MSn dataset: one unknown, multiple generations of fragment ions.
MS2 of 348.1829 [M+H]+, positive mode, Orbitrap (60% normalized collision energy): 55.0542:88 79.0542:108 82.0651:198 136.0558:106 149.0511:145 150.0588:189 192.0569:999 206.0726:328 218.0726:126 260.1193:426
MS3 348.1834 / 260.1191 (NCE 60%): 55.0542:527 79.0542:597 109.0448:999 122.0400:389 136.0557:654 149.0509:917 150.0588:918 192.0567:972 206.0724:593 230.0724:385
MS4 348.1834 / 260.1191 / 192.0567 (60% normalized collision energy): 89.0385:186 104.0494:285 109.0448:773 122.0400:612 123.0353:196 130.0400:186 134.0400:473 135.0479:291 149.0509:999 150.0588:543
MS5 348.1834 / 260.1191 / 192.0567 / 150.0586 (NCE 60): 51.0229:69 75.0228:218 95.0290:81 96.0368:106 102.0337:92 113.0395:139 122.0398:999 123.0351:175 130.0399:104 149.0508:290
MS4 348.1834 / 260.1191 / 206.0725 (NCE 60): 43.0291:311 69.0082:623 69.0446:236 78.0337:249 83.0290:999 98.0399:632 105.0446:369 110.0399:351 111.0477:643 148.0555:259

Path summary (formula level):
C17H23FN5O2+, minus C3H8N2O gives C14H15FN3O+, minus C5H8 gives C9H7FN3O+, minus CNO gives C8H7FN2+
C17H23FN5O2+, minus C3H8N2O gives C14H15FN3O+, minus C4H6 gives C10H9FN3O+
1. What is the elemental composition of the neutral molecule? C17H22FN5O2
2. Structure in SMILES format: CCNC(=O)N1CCC(Cc2n[nH]c(=O)n2-c2ccccc2F)CC1
